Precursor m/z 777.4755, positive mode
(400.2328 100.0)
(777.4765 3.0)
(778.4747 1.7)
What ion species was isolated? [2M+Na]+
Give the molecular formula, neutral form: C19H31N5O3
MS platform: Bruker timsTOF Pro 2
CE: 20 eV
Collision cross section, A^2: 273.1
